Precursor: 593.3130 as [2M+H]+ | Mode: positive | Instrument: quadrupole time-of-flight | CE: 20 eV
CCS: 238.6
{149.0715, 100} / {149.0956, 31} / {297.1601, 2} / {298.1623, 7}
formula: C18H20N2O2
groups: lactam; methoxy; aniline nitrogen; benzene ring
name: 6-{[1-(2-methoxy-5-methylphenyl)ethyl]amino}-2,3-dihydro-1H-isoindol-1-one
smiles: COc1ccc(C)cc1C(C)Nc1ccc2c(c1)C(=O)NC2
